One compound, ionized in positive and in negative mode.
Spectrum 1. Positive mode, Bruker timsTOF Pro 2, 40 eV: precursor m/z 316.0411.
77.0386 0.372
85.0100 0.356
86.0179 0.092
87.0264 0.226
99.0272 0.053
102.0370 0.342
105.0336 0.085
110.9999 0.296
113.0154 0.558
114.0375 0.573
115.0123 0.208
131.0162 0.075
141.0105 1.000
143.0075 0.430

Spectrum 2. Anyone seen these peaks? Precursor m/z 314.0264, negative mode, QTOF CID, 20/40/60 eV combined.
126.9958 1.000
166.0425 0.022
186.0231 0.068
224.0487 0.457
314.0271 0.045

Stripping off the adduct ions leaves 315.0338 from 316.0411 as [M+H]+; 315.0337 from 314.0264 as [M-H]-.
Q: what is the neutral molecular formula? C13H14ClNO4S
Annotate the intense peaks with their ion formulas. from the [M-H]- precursor, 224.0487 C11H11ClNO2-; 186.0231 C7H8NO3S-; 126.9958 C6H4ClO-
Canonical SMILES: O=C(COc1ccccc1Cl)NC1(C(=O)O)CCSC1
